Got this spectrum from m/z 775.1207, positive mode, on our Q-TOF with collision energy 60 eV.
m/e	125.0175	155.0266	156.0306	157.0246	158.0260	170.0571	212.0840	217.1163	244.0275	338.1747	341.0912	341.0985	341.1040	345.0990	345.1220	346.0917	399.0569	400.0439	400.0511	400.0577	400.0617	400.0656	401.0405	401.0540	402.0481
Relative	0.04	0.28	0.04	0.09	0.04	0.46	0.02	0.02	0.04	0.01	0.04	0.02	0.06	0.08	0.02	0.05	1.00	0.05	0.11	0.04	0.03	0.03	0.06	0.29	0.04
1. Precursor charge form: [2M+Na]+
2. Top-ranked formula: C18H17ClN2O3S
3. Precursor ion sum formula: C36H34Cl2N4NaO6S2+
4. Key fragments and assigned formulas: 155.0266 C8H8ClO+
5. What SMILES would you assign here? CCOc1ccccc1-c1nnc(SCc2c(Cl)cccc2OC)o1
